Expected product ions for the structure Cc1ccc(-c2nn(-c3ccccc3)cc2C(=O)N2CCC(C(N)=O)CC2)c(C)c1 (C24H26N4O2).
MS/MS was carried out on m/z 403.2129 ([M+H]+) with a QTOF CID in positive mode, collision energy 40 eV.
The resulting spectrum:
104.0501 = 6, 130.0656 = 4, 144.0811 = 9, 172.0763 = 4, 230.0965 = 7 = C17H12N+, 232.0996 = 7 = C16H12N2+, 247.1231 = 68 = C17H15N2+, 275.1178 = 100 = C18H15N2O+
